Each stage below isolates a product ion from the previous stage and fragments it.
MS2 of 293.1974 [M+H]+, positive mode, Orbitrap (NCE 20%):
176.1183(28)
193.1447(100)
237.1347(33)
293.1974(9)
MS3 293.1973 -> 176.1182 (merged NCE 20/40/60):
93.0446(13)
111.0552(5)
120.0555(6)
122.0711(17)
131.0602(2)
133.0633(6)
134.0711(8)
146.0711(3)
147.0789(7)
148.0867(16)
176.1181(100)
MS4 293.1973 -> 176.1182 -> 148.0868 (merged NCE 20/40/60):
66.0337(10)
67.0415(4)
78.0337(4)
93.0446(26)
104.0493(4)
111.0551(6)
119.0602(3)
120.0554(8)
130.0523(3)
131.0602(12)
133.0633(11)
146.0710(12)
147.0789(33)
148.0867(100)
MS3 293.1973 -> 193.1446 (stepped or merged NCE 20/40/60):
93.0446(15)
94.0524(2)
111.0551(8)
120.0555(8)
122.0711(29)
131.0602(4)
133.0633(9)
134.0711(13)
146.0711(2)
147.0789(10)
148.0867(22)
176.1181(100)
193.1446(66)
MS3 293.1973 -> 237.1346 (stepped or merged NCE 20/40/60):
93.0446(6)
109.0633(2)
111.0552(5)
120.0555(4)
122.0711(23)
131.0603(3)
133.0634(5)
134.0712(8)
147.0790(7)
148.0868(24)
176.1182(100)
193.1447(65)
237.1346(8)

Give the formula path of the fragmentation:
C15H25N4O2+ -(C5H11NO2)-> C10H14N3+ -(C2H4)-> C8H10N3+
C15H25N4O2+ -(C5H8O2)-> C10H17N4+
C15H25N4O2+ -(C4H8)-> C11H17N4O2+
Q: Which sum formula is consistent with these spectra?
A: C15H24N4O2
Q: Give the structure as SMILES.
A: CC(C)(C)OC(=O)NC1CCCN(c2ncccc2N)C1
